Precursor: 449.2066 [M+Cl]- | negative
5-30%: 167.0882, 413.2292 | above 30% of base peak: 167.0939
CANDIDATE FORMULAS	C18H34ClF3N4O (-0.3 ppm), C21H30N6O3 (-1.8 ppm), C19H39ClO7 (-3.0 ppm), C14H35FN8OS2 (+3.1 ppm); 77 CHNOPSFCl formulas within 10 ppm
FORMULA	C21H30N6O3
RDBE	10
SMILES	CCCN(CCC)C(=O)c1ccc(NC(=O)N2CCC(c3nc(=O)[nH][nH]3)CC2)cc1
INSTRUMENT	Bruker timsTOF Pro 2
COLLISION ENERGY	stepped 20/40/60 eV
CCS	218.8
